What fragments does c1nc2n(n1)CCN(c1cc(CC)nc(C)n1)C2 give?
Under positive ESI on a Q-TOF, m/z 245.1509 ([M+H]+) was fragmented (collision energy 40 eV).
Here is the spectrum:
97.077:49
107.061:122 [C6H7N2+]
122.084:324 [C7H10N2+]
136.087:50 [C7H10N3+]
150.103:1000 [C8H12N3+]
162.103:56 [C9H12N3+]
217.145:86
245.151:314 [C12H17N6+]
